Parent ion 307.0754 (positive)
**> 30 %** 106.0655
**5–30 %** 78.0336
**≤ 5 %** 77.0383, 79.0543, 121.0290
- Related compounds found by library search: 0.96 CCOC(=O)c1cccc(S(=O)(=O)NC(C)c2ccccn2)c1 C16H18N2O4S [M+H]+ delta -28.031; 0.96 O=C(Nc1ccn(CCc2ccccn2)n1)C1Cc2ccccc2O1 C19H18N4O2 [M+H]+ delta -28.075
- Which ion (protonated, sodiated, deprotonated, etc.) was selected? [M+H]+
- Which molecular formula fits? C14H14N2O4S
- Annotation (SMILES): CC(NS(=O)(=O)c1cccc(C(=O)O)c1)c1ccccn1
- Which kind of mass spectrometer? Bruker timsTOF Pro 2
- Collision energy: 40 eV
- Collision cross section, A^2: 168.4
